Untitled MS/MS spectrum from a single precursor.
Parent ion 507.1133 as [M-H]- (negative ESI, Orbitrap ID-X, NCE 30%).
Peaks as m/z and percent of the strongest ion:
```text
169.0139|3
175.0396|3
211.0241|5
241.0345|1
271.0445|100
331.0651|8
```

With [M-H]- as the ion type, we get M = 507.1133 + 1.0073 = 508.1206.
278 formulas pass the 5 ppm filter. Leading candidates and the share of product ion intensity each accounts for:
C22H19F3N4O7 0.0 ppm, 100%
C17H25N4O12P -0.2 ppm, 100%
C20H16N10O7 +0.5 ppm, 100%
C24H25FO9S +0.5 ppm, 100%
C23H24O13 -2.2 ppm, 100%
Fragment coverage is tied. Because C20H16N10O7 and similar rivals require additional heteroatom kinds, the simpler C23H24O13 is chosen (-2.2 ppm; RDBE 12).
Major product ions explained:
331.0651 C13H15O10-, loss of C10H8O3
271.0445 C11H11O8-, loss of C12H12O5
211.0241 C9H7O6-, loss of C14H16O7
175.0396 C10H7O3-, loss of C13H16O10
Bond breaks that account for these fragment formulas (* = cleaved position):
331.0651 *OC1OC(COC(=O)c2cc(O)c(O)c(O)c2)C(O)C(O)C1O
271.0445 *OC(COC(=O)c1cc(O)c(O)c(O)c1)C(O)C(*)O
211.0241 *OC(*)COC(=O)c1cc(O)c(O)c(O)c1
175.0396 *C1CCC(=O)c2c(O)ccc(O)c21
The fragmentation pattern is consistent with O=C(OCC1OC(OC2CCC(=O)c3c(O)ccc(O)c32)C(O)C(O)C1O)c1cc(O)c(O)c(O)c1, formula C23H24O13.
Identify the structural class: Benzene and substituted derivatives / Benzoic acids and derivatives
